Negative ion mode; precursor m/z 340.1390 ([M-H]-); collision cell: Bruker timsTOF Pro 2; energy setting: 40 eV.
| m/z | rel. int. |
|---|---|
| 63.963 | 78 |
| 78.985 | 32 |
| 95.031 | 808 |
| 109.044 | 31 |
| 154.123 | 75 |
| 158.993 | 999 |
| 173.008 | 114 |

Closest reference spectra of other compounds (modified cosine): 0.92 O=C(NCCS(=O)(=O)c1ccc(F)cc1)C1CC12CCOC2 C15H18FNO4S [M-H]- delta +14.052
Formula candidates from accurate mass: C17H24FNO3S (+0.5 ppm), C18H17F2N5 (+3.1 ppm), C12H28ClN5S2 (-3.5 ppm), C13H24FNO8 (-6.8 ppm), C13H20FN7OS (+8.4 ppm); 43 CHNOPSFCl formulas within 10 ppm
Which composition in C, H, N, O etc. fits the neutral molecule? C17H24FNO3S
Structure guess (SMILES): CC1(C)CCC(C(=O)NCCS(=O)(=O)c2ccc(F)cc2)CC1
